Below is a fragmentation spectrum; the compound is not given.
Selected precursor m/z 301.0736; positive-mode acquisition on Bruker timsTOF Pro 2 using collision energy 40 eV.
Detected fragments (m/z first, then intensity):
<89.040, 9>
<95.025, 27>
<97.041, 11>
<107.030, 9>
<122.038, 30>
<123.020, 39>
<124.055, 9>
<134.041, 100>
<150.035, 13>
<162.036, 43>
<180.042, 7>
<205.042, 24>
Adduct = [M+H]+
Formula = C14H9FN4O3
Smiles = O=C(Nc1cc(-c2ccccc2F)no1)c1ccc(=O)[nH]n1
